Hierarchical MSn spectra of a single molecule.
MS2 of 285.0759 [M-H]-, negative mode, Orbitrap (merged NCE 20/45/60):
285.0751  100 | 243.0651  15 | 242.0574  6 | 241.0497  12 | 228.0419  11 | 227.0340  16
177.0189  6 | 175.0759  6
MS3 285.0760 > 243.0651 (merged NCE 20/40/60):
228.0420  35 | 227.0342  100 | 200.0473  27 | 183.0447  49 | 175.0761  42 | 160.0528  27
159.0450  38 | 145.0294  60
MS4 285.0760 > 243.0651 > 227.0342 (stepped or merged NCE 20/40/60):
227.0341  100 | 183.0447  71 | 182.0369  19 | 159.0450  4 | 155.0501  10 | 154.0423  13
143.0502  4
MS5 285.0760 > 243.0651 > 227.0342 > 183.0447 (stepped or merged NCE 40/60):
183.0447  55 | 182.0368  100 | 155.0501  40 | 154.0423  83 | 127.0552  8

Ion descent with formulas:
C16H13O5- -(C2H2O)-> C14H11O4- -(CH4)-> C13H7O4- -(CO2)-> C12H7O2-
What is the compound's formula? C16H14O5
NP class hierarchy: Shikimates and Phenylpropanoids; Flavonoids; Neoflavonoids
Report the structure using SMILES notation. c1c(O)cc2c(c1O)C(c1ccc(OC)cc1)CC(=O)O2
Annotated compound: (4R)-5,7-dihydroxy-4-(4-methoxyphenyl)-3,4-dihydro-2H-1-benzopyran-2-one
Known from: Persicaria perfoliata
